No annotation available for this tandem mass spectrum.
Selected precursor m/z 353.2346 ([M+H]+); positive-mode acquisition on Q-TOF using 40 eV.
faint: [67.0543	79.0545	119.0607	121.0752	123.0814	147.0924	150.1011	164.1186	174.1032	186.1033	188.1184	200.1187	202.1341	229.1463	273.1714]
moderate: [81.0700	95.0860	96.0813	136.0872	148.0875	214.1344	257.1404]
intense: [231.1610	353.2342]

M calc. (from [M+H]+): 353.2346 - 1.0073 = 352.2273 Da
Only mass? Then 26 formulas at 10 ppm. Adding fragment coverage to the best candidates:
C18H29FN4O2 -0.4 ppm, 81%
C21H28N4O +2.9 ppm, 99%
C11H26F2N10O +4.0 ppm, 82%
C18H32N4OS -6.7 ppm, 80%
C14H25FN10 +7.3 ppm, 91%
A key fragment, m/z 123.0814, matches C8H11O+ derived from C21H28N4O and has no counterpart in C14H25FN10.
Result: C21H28N4O explains the most MS/MS signal at +2.9 ppm, RDBE 10.
How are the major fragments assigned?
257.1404 C14H17N4O+, loss of C7H12
231.1610 C13H19N4+, loss of C8H10O
214.1344 C13H16N3+, loss of C8H13NO
148.0875 C8H10N3+, loss of C13H19NO
81.0700 C6H9+, loss of C15H20N4O
Here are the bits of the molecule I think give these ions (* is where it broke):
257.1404 *C(=O)N1CC2CC(C1)N(c1ccnc(C3CC3)n1)C2
231.1610 *N1CC2CC(C1)N(c1ccnc(C3CC3)n1)C2
214.1344 *CC1CC(C*)N(c2ccnc(C3CC3)n2)C1
148.0875 *CN(*)c1ccnc(C2CC2)n1
What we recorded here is 2-{bicyclo[3.1.0]hexan-2-yl}-1-[6-(2-cyclopropylpyrimidin-4-yl)-3,6-diazabicyclo[3.2.1]octan-3-yl]ethan-1-one, with formula C21H28N4O and SMILES C1CC2CC2C1CC(=O)N1CC2CC(C1)N(c1ccnc(C3CC3)n1)C2.
